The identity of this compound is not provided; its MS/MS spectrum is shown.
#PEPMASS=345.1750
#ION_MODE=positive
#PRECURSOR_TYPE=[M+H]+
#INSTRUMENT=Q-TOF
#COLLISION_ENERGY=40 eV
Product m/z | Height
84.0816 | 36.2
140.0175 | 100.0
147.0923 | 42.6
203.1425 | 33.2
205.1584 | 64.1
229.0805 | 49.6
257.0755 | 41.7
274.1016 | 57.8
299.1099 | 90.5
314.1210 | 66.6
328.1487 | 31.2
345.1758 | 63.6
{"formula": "C18H24N4OS", "smiles": "CCN1CCN(c2cccc(NCc3cc(C(N)=O)cs3)c2)CC1", "name": "5-({[3-(4-ethylpiperazin-1-yl)phenyl]amino}methyl)thiophene-3-carboxamide"}
